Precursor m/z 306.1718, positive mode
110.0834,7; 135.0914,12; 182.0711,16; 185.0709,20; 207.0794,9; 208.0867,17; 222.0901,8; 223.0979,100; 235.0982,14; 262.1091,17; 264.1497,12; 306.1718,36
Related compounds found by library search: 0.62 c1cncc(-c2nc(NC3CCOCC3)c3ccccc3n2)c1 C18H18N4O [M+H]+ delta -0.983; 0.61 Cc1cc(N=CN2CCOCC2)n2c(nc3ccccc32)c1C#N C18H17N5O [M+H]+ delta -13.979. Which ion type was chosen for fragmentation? [M+H]+. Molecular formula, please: C18H19N5. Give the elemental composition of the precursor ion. C18H20N5+. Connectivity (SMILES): CCN(C=Nc1cc(C)c(C#N)c2nc3ccccc3n12)CC. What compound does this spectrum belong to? N'-(4-cyano-3-methylpyrido[1,2-a]benzimidazol-1-yl)-N,N-diethylimidoformamide. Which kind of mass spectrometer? Orbitrap ID-X. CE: NCE 60%.
